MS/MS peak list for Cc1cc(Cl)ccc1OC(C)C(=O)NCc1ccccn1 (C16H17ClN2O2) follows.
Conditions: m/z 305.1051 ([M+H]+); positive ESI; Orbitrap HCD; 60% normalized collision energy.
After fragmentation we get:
93.0571 6 C6H7N+
105.0571 10
105.0697 5 C8H9+
106.0650 11
107.0602 100 C6H7N2+
110.0599 17
125.0151 9 C7H6Cl+
169.0415 5 C9H10ClO+
